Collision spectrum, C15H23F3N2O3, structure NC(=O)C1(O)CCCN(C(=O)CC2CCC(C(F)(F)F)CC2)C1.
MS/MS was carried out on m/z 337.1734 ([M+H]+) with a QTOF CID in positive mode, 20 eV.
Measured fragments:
(100.076, 4) C5H10NO+
(127.087, 12) C6H11N2O+
(128.071, 3) C6H10NO2+
(145.098, 100) C6H13N2O2+
(165.089, 3) C8H12F3+
(193.084, 5) C9H12F3O+
(292.153, 7) C14H21F3NO2+
(337.174, 86) C15H24F3N2O3+
Collision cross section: 175.8
